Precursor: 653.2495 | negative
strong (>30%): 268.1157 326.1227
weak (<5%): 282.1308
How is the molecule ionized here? [2M-H]-
Which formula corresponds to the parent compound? C16H19F2NO4
What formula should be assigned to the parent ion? C32H37F4N2O8-
Annotate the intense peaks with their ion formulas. 268.1157 C14H16F2NO2-
Anyone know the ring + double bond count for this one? 7
Structure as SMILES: CN(C(=O)c1ccc(OCC(=O)O)cc1)C1CCC(F)(F)CC1
What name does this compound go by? 2-{4-[(4,4-difluorocyclohexyl)(methyl)carbamoyl]phenoxy}acetic acid
Which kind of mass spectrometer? Bruker timsTOF Pro 2
Energy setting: 40 eV
Collision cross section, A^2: 238.8
